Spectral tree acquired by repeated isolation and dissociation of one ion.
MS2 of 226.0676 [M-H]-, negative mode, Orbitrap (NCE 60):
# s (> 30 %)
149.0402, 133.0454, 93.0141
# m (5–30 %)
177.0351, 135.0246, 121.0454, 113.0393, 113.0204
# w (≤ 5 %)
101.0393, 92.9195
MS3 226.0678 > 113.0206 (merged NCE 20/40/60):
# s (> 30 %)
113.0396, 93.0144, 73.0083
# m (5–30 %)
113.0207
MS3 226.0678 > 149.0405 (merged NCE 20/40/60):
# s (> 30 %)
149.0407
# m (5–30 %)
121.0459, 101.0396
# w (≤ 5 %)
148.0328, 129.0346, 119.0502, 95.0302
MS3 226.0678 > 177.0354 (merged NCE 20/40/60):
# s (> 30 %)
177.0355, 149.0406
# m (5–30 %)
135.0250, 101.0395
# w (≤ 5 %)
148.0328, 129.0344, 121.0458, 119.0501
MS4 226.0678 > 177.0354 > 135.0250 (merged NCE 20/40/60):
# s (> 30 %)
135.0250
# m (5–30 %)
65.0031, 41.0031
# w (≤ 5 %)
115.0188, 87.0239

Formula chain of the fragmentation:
C11H10F2NO2- -(C5H7NO2)-> C6H3F2-
C11H10F2NO2- -(C2H4FNO)-> C9H6FO-
C11H10F2NO2- -(CH4FN)-> C10H6FO2- -(C2H2O)-> C8H4FO-
- Candidate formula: C11H11F2NO2
- Connectivity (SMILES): O=C(O)C1CNCC1c1ccc(F)cc1F
- Name: (3S,4R)-4-(2,4-DIFLUOROPHENYL)PYRROLIDINE-3-CARBOXYLIC ACID
